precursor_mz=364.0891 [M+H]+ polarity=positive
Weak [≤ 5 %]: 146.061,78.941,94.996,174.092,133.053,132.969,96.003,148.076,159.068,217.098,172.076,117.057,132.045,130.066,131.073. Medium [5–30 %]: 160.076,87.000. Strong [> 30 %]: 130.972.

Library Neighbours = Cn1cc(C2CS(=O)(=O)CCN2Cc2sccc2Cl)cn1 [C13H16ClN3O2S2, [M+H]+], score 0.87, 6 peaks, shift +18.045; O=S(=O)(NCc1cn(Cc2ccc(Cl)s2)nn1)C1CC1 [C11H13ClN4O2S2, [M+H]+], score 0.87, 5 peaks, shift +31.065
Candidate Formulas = C9H16F3N5O5S (-1.7 ppm), C17H18ClN3O2S (+2.7 ppm), C18H10F5N3 (+6.4 ppm); 116 CHNOPSFCl formulas within 10 ppm
Formula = C17H18ClN3O2S
Precursor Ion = C17H19ClN3O2S+
Fragments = 160.076 C10H10NO+; 146.061 C9H8NO+; 130.972 C5H4ClS+; 94.996 C5H3S+
Rdbe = 10
Smiles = O=C(NCc1ccc(Cl)s1)N1CC2CC(C1)c1cccc(=O)n1C2
Instrument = Bruker timsTOF Pro 2
Collision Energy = 60 eV
Ccs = 169.5
